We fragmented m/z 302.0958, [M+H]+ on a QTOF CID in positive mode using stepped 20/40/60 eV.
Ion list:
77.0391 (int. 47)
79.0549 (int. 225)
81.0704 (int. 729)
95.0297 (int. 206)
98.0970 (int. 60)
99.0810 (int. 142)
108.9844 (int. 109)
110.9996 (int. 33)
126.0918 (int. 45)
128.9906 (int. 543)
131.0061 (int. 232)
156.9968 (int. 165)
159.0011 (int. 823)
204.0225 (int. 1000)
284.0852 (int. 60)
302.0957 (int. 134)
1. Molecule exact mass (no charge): 301.0881
2. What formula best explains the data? C14H17ClFNO3
3. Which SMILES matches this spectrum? C(O)C(C)(NC(=O)COc1ccc(Cl)c(F)c1)C1CC1
